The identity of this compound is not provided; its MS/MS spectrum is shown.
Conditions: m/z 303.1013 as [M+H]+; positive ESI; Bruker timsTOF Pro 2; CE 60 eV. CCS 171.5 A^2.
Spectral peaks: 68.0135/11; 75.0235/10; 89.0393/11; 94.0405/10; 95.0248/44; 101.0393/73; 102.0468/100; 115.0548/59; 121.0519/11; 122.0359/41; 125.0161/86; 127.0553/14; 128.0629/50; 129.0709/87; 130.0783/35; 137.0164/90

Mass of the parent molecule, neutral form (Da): 302.0934. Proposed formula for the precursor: C15H16ClN4O+. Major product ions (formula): 137.0164 C8H6Cl+, 130.0783 C10H10+, 129.0709 C10H9+, 128.0629 C10H8+, 125.0161 C7H6Cl+, 115.0548 C9H7+, 102.0468 C8H6+, 101.0393 C8H5+. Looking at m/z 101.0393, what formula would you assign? C8H5+. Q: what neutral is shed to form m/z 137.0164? C7H10N4O. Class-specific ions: 125.0161 = chlorobenzyl. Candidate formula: C15H15ClN4O. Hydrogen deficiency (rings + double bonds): 10. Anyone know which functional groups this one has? amide; aniline nitrogen; benzene ring; pyrimidine; aryl chloride. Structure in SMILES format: Nc1ncncc1C(=O)NCC1(c2ccc(Cl)cc2)CC1. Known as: 4-amino-N-{[1-(4-chlorophenyl)cyclopropyl]methyl}pyrimidine-5-carboxamide.
